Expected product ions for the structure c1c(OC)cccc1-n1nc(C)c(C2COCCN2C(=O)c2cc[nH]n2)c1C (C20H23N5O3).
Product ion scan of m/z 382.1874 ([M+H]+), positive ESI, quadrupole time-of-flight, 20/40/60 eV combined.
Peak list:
**>30%** 95.024 [C4H3N2O+]; 138.067 [C6H8N3O+]; 180.078 [C8H10N3O2+]; 245.129 [C14H17N2O2+]; 382.188 [C20H24N5O3+]
**5-30%** 86.060 [C4H8NO+]; 94.040 [C4H4N3+]; 148.076 [C9H10NO+]; 203.119 [C12H15N2O+]; 288.171 [C16H22N3O2+]
**<5%** 77.039 [C6H5+]; 107.049 [C7H7O+]; 160.076; 201.103 [C12H13N2O+]; 215.118 [C13H15N2O+]; 229.134 [C14H17N2O+]
